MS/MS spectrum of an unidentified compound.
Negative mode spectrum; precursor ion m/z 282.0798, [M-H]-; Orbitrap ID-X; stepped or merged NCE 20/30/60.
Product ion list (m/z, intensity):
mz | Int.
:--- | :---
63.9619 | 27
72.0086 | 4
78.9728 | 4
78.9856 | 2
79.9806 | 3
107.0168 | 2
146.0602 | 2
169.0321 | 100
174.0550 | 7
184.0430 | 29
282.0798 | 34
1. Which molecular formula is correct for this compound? C13H17NO4S
2. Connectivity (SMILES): C=CCC(NS(=O)(=O)c1ccccc1CC)C(=O)O
